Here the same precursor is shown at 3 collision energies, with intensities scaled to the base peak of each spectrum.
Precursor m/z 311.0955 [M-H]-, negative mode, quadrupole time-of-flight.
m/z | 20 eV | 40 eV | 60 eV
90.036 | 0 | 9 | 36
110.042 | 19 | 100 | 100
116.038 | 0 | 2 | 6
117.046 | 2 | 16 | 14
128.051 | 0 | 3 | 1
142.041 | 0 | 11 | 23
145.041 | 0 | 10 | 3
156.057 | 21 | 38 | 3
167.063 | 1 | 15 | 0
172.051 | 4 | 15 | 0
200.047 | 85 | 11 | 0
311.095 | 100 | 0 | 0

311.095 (C16H12FN4O2-) rules the low-energy spectrum, and 110.042 (C6H5FN-) rules the high-energy one.
{"fragments": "200.047 C10H6N3O2-, 172.051 C9H6N3O-, 167.063 C8H8FN2O-, 156.057 C9H6N3-, 142.041 C8H4N3-, 117.046 C7H5N2-, 110.042 C6H5FN-", "formula": "C16H13FN4O2", "smiles": "O=C(CNC(=O)c1ccc2[nH]ncc2c1)Nc1cccc(F)c1"}
